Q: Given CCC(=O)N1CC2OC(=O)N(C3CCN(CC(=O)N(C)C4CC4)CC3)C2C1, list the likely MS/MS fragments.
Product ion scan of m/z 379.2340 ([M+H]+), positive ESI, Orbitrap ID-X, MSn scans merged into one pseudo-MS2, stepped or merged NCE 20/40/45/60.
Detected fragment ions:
44.049 (34, C2H6N+), 53.039 (2, C4H5+), 57.033 (6, C3H5O+), 67.054 (2, C5H7+), 68.049 (100, C4H6N+), 69.057 (7, C4H7N+), 70.065 (15, C4H8N+), 93.057 (5, C6H7N+), 94.065 (3, C6H8N+), 96.081 (23, C6H10N+), 108.081 (12, C7H10N+), 114.055 (24, C5H8NO2+), 120.081 (7, C8H10N+), 124.076 (7, C7H10NO+), 137.107 (48, C8H13N2+), 181.097 (6, C9H13N2O2+), 237.124 (77, C12H17N2O3+), 280.166 (51, C14H22N3O3+), 379.234 (45, C19H31N4O4+)
